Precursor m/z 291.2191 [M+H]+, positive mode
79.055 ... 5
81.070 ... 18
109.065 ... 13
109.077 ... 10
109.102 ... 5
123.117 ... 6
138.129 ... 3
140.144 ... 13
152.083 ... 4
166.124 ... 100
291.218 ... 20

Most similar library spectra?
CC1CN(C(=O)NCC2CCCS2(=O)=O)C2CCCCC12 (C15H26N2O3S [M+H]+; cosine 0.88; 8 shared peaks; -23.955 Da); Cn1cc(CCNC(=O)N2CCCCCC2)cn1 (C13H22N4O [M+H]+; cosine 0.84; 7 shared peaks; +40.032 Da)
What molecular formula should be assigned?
C16H26N4O
What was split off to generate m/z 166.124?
C6H11N3
Elucidated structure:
CC1CN(C(=O)NCCc2cnn(C)c2)C2CCCCC12
MS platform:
Bruker timsTOF Pro 2
CE:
stepped 20/40/60 eV
